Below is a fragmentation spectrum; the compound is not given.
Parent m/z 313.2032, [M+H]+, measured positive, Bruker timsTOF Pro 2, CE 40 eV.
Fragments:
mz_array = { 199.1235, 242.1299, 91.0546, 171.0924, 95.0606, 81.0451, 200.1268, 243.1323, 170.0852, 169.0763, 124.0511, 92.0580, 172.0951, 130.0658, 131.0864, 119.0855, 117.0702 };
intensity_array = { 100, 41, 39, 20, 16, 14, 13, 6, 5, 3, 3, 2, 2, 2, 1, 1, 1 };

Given [M+H]+, one obtains M = 313.2032 - 1.0073 = 312.1959 Da.
Even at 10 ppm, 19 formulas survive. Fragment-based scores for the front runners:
C18H24N4O +2.9 ppm, 91%
C8H22F2N10O +4.2 ppm, 66%
C11H21FN10 +7.9 ppm, 82%
With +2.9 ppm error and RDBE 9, C18H24N4O fits the fragments better than the alternatives.
Taking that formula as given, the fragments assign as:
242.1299 C14H16N3O+, loss of pyrrolidine (C4H9N)
199.1235 C13H15N2+, loss of C5H10N2O
95.0606 C5H7N2+, loss of C13H18N2O
91.0546 C7H7+, loss of C11H18N4O; benzyl/tropylium
81.0451 C4H5N2+, loss of C14H20N2O
Fragment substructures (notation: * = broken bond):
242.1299 *C(=O)NCc1nccn1CCCc1ccccc1
199.1235 *Cc1nccn1CCCc1ccccc1
91.0546 *Cc1ccccc1
Annotation: O=C(NCc1nccn1CCCc1ccccc1)N1CCCC1, C18H24N4O
